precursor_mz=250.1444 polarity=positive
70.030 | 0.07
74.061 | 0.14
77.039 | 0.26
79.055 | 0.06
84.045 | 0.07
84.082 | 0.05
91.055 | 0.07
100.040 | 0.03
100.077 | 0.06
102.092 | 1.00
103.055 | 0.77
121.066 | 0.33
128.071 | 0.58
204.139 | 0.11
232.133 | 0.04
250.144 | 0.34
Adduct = [M+H]+
Formula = C14H19NO3
Groups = amide, alcohol, benzene ring
Smiles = O=C(C(O)Cc1ccccc1)N1CCCOCC1
Instrument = Bruker timsTOF Pro 2
Collision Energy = 20/40/60 eV combined
Ccs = 155.9
